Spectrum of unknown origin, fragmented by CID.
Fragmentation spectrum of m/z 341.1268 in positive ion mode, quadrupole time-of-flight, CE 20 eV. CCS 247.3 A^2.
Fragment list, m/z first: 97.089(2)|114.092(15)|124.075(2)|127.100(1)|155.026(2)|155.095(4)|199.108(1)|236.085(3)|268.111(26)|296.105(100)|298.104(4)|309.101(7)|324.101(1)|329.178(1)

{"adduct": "[M+H]+", "formula": "C16H21ClN2O4", "smiles": "N1(C(=O)COc2ccc(Cl)cc2C)CCCC1(COC)C(N)=O"}
